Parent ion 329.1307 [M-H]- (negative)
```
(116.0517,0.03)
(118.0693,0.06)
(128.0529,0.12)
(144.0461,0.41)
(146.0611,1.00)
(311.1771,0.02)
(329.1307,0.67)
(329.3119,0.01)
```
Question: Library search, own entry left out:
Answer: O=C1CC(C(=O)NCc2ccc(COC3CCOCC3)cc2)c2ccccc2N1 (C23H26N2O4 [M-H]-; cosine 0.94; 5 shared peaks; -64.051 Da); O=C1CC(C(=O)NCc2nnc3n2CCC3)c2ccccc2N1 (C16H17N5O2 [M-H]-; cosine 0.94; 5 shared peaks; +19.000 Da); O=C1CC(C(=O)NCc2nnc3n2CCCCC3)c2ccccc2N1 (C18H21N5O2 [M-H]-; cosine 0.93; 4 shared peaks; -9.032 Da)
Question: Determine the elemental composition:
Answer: C21H18N2O2
Question: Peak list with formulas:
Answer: 146.0611 C9H8NO-, 144.0461 C9H6NO-, 128.0529 C9H6N-
Question: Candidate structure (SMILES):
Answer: O=C1CC(C(=O)NCc2ccc3ccccc3c2)c2ccccc2N1
Question: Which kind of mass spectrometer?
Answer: Bruker timsTOF Pro 2
Question: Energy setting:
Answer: stepped 20/40/60 eV
Question: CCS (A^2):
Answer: 191.5
